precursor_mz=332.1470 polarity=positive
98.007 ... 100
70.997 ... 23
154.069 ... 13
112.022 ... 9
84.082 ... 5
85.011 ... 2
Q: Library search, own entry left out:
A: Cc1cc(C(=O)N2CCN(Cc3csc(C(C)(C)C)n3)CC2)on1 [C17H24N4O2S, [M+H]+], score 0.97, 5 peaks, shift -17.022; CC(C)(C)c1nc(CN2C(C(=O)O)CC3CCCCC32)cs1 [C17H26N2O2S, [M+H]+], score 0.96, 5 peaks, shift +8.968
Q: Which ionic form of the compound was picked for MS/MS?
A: [M+H]+
Q: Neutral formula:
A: C14H25N3O2S2
Q: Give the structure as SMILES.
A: CC(C)(C)c1nc(CNC2CCN(S(C)(=O)=O)CC2)cs1
Q: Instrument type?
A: Bruker timsTOF Pro 2
Q: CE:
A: 60 eV
Q: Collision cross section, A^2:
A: 175.8
